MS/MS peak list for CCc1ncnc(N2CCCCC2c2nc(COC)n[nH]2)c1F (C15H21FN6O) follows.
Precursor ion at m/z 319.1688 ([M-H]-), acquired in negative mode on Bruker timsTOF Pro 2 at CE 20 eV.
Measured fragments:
299.164 100 C15H19N6O-
319.170 11 C15H20FN6O-
140.063 7 C6H7FN3-
178.099 6 C9H12N3O-
254.129 3
228.126 3
225.090 2 C11H9N6-
Collision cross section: 179.0
